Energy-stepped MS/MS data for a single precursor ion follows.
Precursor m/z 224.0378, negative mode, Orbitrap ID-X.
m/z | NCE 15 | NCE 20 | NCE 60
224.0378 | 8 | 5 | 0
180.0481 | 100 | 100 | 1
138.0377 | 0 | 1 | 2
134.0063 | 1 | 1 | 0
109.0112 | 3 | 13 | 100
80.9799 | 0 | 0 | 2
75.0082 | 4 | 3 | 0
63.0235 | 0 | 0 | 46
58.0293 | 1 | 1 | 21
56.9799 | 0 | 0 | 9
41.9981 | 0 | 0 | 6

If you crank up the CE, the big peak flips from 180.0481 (C9H10NOS-) to 109.0112 (C6H5S-).
Adduct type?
[M-H]-
What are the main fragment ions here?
180.0481 C9H10NOS-; 109.0112 C6H5S-; 58.0293 C2H4NO-
Give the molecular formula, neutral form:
C10H11NO3S
Which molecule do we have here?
5-acetyl-4H,5H,6H,7H-thieno[3,2-c]pyridine-2-carboxylic acid
Inferred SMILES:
CC(=O)N1CCc2sc(C(=O)O)cc2C1
